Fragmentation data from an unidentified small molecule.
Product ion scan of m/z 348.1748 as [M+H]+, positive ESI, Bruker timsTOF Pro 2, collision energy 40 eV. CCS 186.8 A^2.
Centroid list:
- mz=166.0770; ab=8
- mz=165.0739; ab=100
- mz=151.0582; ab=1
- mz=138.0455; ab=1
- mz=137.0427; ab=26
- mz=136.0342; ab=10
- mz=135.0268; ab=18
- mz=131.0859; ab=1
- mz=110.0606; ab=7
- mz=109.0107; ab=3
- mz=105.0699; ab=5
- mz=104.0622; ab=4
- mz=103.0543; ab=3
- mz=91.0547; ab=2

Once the [M+H]+ adduct is accounted for, M = 348.1748 - 1.0073 = 347.1675 Da.
51 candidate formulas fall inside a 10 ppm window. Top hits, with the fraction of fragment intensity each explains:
C15H26FN3O3S -1.1 ppm, 100%
C18H25N3O2S +2.2 ppm, 100%
C11H22FN9OS +6.7 ppm, 99%
C13H23F2N7S -8.2 ppm, 96%
Candidate C18H25N3O2S preferred (+2.2 ppm, RDBE 8); candidates such as C15H26FN3O3S achieve the same coverage only with more heteroatom kinds.
Key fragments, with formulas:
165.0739 C10H13S+, loss of C8H13N3O2
137.0427 C8H9S+, loss of C10H17N3O2
136.0342 C8H8S+, loss of C10H18N3O2
135.0268 C8H7S+, loss of C10H19N3O2
110.0606 C6H8NO+, loss of C12H18N2OS
Result: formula C18H25N3O2S, SMILES CCSc1ccc(C(C)NC(=O)N(C)Cc2c(C)noc2C)cc1
